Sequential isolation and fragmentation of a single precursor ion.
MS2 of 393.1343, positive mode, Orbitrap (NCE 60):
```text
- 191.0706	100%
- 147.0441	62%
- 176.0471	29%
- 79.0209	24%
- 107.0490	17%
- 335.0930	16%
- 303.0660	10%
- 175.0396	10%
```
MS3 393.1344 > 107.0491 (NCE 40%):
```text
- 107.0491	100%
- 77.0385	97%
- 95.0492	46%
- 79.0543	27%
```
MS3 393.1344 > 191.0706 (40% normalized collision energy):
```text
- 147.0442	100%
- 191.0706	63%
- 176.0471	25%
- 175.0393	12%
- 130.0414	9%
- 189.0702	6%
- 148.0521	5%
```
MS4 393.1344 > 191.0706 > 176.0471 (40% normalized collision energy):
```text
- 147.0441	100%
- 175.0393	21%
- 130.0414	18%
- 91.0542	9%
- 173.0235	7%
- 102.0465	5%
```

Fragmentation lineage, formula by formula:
C23H21O6+ -(C16H14O5)-> C7H7O+
C23H21O6+ -(C12H10O3)-> C11H11O3+ -(CH3)-> C10H8O3+
Which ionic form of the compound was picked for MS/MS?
[M+H-H2O]+
Candidate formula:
C23H22O7
Chemical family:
Rotenoids
Tentative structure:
O1c2ccc3c(c2C2C1C2(C)C)OC1COc2cc(OC)c(OC)cc2C1(O)C3=O
Can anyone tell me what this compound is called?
Sarcolobine
Documented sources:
Sarcolobus globosus
